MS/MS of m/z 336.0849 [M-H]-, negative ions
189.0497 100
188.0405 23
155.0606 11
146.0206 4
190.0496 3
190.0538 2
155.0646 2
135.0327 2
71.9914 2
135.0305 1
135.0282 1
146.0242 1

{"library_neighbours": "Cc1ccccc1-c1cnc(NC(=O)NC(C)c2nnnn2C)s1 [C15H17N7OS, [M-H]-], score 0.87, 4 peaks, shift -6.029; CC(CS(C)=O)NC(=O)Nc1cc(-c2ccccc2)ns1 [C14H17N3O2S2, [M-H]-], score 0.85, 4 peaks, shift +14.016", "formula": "C15H19N3O2S2", "precursor_ion": "C15H18N3O2S2-", "fragments": "189.0497 C10H9N2S-; 188.0405 C10H8N2S-", "smiles": "c1(-c2cnc(NC(=O)NC(C)CS(C)=O)s2)ccccc1C", "instrument": "Bruker timsTOF Pro 2", "collision_energy": "40 eV", "ccs": "185.2"}
